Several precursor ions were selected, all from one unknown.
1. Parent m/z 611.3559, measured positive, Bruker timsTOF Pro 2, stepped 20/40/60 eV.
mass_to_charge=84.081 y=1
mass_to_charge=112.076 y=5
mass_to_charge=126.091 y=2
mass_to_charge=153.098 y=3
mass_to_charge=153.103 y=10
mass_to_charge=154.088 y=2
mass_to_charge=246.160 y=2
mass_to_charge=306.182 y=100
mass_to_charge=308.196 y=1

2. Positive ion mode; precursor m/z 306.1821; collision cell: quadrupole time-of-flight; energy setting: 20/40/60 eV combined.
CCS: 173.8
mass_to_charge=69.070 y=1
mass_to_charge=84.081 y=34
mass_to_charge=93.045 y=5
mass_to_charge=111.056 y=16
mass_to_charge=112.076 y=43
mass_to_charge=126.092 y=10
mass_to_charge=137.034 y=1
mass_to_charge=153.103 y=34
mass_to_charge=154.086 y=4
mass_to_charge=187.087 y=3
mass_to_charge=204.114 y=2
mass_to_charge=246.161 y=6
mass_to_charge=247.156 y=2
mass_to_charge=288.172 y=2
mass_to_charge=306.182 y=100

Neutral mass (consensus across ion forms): 305.1743 from 611.3559 as [2M+H]+, 305.1748 from 306.1821 as [M+H]+
Which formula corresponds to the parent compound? C16H23N3O3
Major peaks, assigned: from the [2M+H]+ precursor, 306.182 C16H24N3O3+, 153.103 C8H13N2O+, 112.076 C6H10NO+
Translate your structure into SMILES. CCCn1cc(NC(=O)C2CCCN(C(C)=O)C2)ccc1=O
